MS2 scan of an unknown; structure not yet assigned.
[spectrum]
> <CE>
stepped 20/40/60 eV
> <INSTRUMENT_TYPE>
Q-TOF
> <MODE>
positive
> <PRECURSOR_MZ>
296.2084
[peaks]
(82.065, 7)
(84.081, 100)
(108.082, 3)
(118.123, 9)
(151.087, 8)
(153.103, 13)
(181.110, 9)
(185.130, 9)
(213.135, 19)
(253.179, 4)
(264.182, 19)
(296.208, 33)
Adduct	[M+H]+
Neutral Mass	295.2008
Precursor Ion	C14H26N5O2+
Fragments	264.182 C13H22N5O+; 213.135 C9H17N4O2+; 84.081 C5H10N+
Neutral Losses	CH4O (methanol) to 264.182
Diagnostic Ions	84.081 = tetrahydropyridinium (piperidine type)
Formula	C14H25N5O2
Rdbe	5
Groups	amide; methoxy; secondary amine; piperidine
Smiles	COCC(NC(=O)c1cn(C2CCNCC2)nn1)C(C)C
